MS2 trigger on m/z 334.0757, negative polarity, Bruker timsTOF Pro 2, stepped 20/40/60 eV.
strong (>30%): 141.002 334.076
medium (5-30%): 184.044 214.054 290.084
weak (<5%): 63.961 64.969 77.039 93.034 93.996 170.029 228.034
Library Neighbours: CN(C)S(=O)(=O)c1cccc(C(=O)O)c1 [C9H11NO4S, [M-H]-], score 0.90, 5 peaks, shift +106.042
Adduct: [M-H]-
Formula: C16H17NO5S
Smiles: COc1ccccc1CN(C)S(=O)(=O)c1cccc(C(=O)O)c1
